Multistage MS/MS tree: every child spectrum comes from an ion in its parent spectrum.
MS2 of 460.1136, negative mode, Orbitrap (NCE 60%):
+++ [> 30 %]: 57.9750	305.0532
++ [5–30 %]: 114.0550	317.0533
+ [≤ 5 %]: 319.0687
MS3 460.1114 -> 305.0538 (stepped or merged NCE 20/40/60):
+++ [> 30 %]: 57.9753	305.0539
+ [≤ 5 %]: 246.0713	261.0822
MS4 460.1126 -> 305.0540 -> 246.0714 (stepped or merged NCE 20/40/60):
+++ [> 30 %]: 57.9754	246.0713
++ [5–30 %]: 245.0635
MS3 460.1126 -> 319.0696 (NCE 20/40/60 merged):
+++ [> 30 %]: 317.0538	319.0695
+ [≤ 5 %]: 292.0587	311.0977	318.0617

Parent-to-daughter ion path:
C25H19FN3O3S- -(C7H9NO3)-> C18H10FN2S- -(CHNS)-> C17H9FN-
C25H19FN3O3S- -(C6H7NO3)-> C19H12FN2S-
Adduct: [M-H]-
What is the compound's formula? C25H20FN3O3S
Translate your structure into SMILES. N#Cc1c(-c2ccc(F)cc2)cc(-c2ccccc2)nc1SCC(=O)N1CCCC1C(=O)O
